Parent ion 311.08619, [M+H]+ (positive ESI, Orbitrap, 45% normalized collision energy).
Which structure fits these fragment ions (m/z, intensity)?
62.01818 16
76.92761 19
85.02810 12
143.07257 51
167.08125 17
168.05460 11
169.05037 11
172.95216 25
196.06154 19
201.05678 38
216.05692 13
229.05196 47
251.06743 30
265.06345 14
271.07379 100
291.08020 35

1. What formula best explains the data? C12H9F3N6O
2. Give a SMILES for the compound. Cn1cc(NC(=O)c2ccc3nncn3c2)c(C(F)(F)F)n1
